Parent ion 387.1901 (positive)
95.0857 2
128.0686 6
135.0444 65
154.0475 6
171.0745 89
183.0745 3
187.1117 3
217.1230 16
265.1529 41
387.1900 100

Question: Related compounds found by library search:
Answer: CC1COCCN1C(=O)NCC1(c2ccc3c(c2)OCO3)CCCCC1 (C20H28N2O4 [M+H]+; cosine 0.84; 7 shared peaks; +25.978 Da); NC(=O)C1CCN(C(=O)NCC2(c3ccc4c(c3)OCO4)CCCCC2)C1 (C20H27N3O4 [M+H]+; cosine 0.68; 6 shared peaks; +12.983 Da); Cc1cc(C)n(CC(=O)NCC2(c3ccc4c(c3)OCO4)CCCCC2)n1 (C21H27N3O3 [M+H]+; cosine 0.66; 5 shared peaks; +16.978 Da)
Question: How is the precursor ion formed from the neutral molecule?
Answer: [M+H]+
Question: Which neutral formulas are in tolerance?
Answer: C19H25F3N2O3 (+2.8 ppm), C17H30N4O2S2 (+4.7 ppm), C18H27FN2O6 (-6.5 ppm), C12H31ClN8S2 (+6.9 ppm), C10H27FN10OS2 (+8.7 ppm); 85 CHNOPSFCl formulas within 10 ppm
Question: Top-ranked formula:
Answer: C19H25F3N2O3
Question: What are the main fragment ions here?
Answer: 265.1529 C12H20F3N2O+, 187.1117 C13H15O+, 183.0745 C6H10F3N2O+, 171.0745 C5H10F3N2O+, 154.0475 C5H7F3NO+, 135.0444 C8H7O2+, 128.0686 C4H9F3N+
Question: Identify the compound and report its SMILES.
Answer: CN(CCC(F)(F)F)C(=O)NCC1(c2ccc3c(c2)OCO3)CCCCC1
Question: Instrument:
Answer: Bruker timsTOF Pro 2
Question: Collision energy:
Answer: 20 eV
Question: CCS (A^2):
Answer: 182.8
